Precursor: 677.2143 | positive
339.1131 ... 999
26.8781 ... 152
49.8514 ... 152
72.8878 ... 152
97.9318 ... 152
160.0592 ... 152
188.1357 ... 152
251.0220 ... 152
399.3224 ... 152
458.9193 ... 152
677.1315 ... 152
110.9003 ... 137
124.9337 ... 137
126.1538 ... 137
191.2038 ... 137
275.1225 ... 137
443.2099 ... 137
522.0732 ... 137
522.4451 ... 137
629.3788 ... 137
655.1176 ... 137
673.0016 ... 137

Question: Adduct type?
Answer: [2M+H]+
Question: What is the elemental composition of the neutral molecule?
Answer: C12H17F3N4O2S
Question: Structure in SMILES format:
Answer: C1CCC(CNc2ccc(C(F)(F)F)nn2)C1NS(C)(=O)=O
Question: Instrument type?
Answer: Bruker timsTOF Pro 2
Question: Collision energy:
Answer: 40 eV
Question: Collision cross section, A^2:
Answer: 219.1
